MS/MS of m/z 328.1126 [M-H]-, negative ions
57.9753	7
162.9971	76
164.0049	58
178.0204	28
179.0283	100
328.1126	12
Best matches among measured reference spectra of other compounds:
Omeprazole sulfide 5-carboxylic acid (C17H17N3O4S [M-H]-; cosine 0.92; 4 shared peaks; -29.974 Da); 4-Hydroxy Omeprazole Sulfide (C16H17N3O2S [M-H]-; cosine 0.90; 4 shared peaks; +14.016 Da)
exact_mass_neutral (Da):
329.1198
Possible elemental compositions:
C17H19N3O2S (+0.2 ppm), C9H21ClFN7OS (-0.6 ppm), C13H22ClF2NO4 (-2.0 ppm), C9H23N5O4S2 (+2.2 ppm), C14H20FN3O3S (-3.2 ppm); 27 CHNOPSFCl formulas within 5 ppm
Assigned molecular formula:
C17H19N3O2S
Which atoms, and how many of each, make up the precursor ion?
C17H18N3O2S-
Exercise: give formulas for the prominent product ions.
179.0283 C8H7N2OS-, 164.0049 C7H4N2OS-, 162.9971 C7H3N2OS-
Molecule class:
Organoheterocyclic compounds / Benzimidazoles
Identify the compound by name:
Ufiprazole
Structure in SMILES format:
COc1ccc2nc(SCc3ncc(C)c(OC)c3C)[nH]c2c1
Which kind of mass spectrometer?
Orbitrap ID-X
Collision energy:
NCE 20/30/60 merged
